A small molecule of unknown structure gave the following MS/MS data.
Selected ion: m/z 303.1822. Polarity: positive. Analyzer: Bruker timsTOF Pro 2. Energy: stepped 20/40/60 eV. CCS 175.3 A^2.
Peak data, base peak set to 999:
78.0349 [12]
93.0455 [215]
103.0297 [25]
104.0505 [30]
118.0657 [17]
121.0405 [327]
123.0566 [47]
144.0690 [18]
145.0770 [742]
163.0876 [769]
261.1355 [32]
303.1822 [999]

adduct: [M+H]+
neutral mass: 302.1743
precursor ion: C16H23N4O2+
fragments: 261.1355 C13H17N4O2+; 163.0876 C9H11N2O+; 145.0770 C9H9N2+; 123.0566 C6H7N2O+; 121.0405 C6H5N2O+; 93.0455 C5H5N2+
formula: C16H22N4O2
smiles: CC(C)Nc1ncccc1C(=O)N1CCCC2C(=O)NCC21
name: (4aR,7aS)-1-{2-[(propan-2-yl)amino]pyridine-3-carbonyl}-octahydro-1H-pyrrolo[3,4-b]pyridin-5-one
